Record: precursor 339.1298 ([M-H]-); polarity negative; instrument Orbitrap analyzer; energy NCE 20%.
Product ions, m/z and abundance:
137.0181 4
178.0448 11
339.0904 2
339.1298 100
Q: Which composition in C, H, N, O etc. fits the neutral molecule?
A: C18H20N4OS
Q: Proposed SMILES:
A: Cc1nc(C)c(-c2cc(C(=O)NCCCc3ccccc3)n[nH]2)s1
